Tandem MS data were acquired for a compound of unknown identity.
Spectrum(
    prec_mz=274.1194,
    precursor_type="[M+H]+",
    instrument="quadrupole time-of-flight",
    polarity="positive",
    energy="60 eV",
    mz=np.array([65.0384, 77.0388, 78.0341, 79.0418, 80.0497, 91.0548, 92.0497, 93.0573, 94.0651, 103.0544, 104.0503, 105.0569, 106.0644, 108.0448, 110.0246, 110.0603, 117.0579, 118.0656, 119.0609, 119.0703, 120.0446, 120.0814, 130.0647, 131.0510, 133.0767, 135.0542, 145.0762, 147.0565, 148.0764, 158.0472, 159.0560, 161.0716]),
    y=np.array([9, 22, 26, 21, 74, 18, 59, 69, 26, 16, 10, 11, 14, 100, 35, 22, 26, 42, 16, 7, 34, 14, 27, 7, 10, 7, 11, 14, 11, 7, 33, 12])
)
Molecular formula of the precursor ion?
C14H16N3O3+
Fragment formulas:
118.0656 C8H8N+, 108.0448 C6H6NO+, 93.0573 C6H7N+, 92.0497 C6H6N+, 80.0497 C5H6N+
What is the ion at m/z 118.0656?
C8H8N+
Top-ranked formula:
C14H15N3O3
RDBE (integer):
9
Resolved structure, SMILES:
c1cncc(C2OCCC2NC(=O)c2cc(C)on2)c1
